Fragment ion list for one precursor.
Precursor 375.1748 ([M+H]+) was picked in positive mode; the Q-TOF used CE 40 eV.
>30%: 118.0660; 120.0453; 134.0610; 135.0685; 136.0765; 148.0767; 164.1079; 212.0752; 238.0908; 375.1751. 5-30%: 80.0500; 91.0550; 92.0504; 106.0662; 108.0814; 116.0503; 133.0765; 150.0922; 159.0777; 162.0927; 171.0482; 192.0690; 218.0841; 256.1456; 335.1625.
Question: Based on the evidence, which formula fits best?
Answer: C18H20F2N6O
Question: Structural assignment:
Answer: CCOc1ccccc1N1CCN(c2ccc3nnc(C(F)F)n3n2)CC1
